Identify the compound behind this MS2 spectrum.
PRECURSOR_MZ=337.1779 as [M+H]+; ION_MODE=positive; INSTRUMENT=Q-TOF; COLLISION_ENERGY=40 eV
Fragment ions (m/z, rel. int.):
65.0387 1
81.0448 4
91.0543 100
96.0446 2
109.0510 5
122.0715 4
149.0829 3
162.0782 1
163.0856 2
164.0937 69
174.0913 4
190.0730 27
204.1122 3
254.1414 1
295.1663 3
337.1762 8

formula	C18H20N6O
smiles	Cc1nc2ncnn2c(NC2CC(=O)N(Cc3ccccc3)C2)c1C
name	1-benzyl-4-({5,6-dimethyl-[1,2,4]triazolo[1,5-a]pyrimidin-7-yl}amino)pyrrolidin-2-one
